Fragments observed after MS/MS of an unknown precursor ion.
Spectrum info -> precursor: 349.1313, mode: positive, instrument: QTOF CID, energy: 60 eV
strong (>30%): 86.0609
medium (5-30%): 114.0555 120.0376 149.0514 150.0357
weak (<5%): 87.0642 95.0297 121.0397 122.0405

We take [M+H]+, so the intact neutral weighs 349.1313 - 1.0073 = 348.1240 Da.
87 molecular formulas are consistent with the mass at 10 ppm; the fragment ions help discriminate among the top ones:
C13H18F2N4O5 -1.4 ppm, 98%
C16H17FN4O4 +1.8 ppm, 98%
C14H19F3N4OS +2.5 ppm, 98%
C14H22FN2O5P -2.9 ppm, 98%
C11H18ClFN8O2 +4.3 ppm, 98%
The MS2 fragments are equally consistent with C16H17FN4O4 and with C13H18F2N4O5; C16H17FN4O4 is the formula (+1.8 ppm, RDBE 10).
Main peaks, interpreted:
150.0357 C8H5FNO+, loss of C8H13N3O3
149.0514 C8H6FN2+, loss of C8H12N2O4
114.0555 C5H8NO2+, loss of C11H10FN3O2
95.0297 C6H4F+, loss of C10H14N4O4
86.0609 C4H8NO+, loss of C12H10FN3O3
Observed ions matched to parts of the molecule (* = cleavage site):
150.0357 *C(=O)NC(*)c1ccccc1F
114.0555 *CN1CCOCC1=O
95.0297 *c1ccccc1F
These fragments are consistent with N-[(2-fluorophenyl)(5-methyl-1,2,4-oxadiazol-3-yl)methyl]-2-(3-oxomorpholin-4-yl)acetamide, C16H17FN4O4 (Cc1nc(C(NC(=O)CN2CCOCC2=O)c2ccccc2F)no1).
